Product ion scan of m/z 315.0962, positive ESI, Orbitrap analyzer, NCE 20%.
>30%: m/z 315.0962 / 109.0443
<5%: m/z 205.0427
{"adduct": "[M+H]+", "candidate_formulas": "C17H15FN2OS (0.0 ppm), C11H23ClN2O2S2 (-0.1 ppm), C7H13F3N8OS (+1.3 ppm), C14H13F3N2O3 (+3.5 ppm), C10H12F2N8S (+4.9 ppm); 30 CHNOPSFCl formulas within 5 ppm", "formula": "C17H15FN2OS", "fragments": "205.0427 C10H9N2OS+, 109.0443 C7H6F+", "smiles": "O=c1c2c3c(sc2ncn1Cc1ccc(F)cc1)CCCC3"}
